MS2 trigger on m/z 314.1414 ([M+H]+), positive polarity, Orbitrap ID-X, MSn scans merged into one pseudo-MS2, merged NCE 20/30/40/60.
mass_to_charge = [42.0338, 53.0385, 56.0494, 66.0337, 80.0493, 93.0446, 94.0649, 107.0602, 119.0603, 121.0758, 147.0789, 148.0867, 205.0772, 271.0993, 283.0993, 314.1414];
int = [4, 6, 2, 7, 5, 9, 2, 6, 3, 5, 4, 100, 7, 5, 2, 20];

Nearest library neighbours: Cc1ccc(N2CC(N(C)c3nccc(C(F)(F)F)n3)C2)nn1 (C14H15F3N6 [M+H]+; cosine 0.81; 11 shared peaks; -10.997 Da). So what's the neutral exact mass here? 313.1339. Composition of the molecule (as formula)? C16H16FN5O. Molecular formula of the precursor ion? C16H17FN5O+. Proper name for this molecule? 6-fluoro-N-methyl-N-[1-(6-methylpyridazin-3-yl)azetidin-3-yl]-1,3-benzoxazol-2-amine. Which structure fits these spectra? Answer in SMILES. Cc1ccc(N2CC(N(C)c3nc4ccc(F)cc4o3)C2)nn1.
